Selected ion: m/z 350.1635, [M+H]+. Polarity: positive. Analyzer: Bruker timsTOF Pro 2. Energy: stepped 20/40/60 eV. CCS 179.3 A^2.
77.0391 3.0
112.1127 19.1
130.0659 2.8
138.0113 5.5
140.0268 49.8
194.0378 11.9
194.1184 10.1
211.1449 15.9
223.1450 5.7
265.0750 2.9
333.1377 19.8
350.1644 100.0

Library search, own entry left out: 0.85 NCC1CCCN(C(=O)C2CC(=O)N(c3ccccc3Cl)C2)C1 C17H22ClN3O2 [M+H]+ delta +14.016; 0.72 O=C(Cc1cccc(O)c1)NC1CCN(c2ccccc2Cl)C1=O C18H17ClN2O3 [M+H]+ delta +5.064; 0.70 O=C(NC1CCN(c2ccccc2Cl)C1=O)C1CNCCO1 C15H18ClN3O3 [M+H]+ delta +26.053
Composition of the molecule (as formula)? C18H24ClN3O2
Looking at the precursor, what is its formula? C18H25ClN3O2+
Mass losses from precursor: H3N (ammonia) to 333.1377
Top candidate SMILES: CC(N)C1CCCN(C(=O)C2CC(=O)N(c3ccccc3Cl)C2)C1
